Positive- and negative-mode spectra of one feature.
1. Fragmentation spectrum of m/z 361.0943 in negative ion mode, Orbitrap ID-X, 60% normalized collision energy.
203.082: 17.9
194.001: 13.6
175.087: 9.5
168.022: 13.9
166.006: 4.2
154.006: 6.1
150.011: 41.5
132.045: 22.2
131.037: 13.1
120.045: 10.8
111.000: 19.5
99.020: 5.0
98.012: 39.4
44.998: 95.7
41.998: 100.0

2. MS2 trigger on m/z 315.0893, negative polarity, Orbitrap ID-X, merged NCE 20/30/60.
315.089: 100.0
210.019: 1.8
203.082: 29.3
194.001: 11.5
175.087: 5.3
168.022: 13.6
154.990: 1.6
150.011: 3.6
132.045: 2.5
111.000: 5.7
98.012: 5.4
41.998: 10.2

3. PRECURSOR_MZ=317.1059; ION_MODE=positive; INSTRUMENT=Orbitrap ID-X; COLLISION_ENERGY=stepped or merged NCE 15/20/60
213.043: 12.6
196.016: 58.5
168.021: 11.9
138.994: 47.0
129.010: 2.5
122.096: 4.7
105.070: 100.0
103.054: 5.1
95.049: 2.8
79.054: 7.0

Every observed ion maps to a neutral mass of 316.0961 from 361.0943 as [M+HCOO]-; 316.0966 from 315.0893 as [M-H]-; 316.0986 from 317.1059 as [M+H]+.
FORMULA: C17H17ClN2O2
FRAGMENTS: from the [M+H]+ precursor, 213.043 C9H10ClN2O2+, 196.016 C9H7ClNO2+, 168.021 C8H7ClNO+, 138.994 C7H4ClO+, 105.070 C8H9+
SMILES: CC(NC(=O)CNC(=O)c1cccc(Cl)c1)c1ccccc1
